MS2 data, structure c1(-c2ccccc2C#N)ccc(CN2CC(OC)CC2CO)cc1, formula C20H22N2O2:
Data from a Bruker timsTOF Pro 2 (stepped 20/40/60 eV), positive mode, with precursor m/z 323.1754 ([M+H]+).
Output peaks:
over 30%:
165.0706 192.0816 323.1758
5 to 30%:
177.0580 190.0659 191.0731 305.1654
up to 5%:
164.0626
